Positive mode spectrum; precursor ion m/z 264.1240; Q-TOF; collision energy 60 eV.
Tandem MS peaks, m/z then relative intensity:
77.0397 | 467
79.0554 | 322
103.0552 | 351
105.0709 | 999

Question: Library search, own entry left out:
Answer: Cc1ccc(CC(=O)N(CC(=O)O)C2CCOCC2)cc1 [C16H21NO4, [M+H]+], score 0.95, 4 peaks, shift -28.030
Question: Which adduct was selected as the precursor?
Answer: [M+H]+
Question: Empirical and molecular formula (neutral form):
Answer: C14H17NO4
Question: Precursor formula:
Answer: C14H18NO4+
Question: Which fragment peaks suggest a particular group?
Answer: 77.0397 = phenyl
Question: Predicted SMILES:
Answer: CC(C(=O)NC1CCOC1C(=O)O)c1ccccc1
